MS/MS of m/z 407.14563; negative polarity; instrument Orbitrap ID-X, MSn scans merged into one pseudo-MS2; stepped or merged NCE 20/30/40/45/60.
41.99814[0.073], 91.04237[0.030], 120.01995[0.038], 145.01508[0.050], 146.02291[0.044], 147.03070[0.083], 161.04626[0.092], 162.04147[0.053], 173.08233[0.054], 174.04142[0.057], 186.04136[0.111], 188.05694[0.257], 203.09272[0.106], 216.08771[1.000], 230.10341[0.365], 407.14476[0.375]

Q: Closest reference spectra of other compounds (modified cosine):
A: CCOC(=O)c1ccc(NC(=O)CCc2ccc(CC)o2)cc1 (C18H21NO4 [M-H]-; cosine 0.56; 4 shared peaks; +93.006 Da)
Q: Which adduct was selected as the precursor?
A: [M-H]-
Q: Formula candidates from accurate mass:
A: C13H25FN8O2S2 (+0.8 ppm), C14H25ClN6O6 (+1.2 ppm), C18H30FO5PS (-1.6 ppm), C20H20N6O4 (-4.2 ppm); 87 CHNOPSFCl formulas within 5 ppm
Q: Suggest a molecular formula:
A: C20H20N6O4
Q: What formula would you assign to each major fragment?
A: 230.10341 C11H12N5O-, 216.08771 C10H10N5O-, 188.05694 C8H6N5O-, 186.04136 C8H4N5O-, 174.04142 C7H4N5O-, 161.04626 C7H5N4O-, 147.03070 C6H3N4O-, 41.99814 CNO-
Q: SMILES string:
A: COC(=O)c1ccc(NC(=O)Cn2cnc3nc(N4CCCC4)ncc3c2=O)cc1
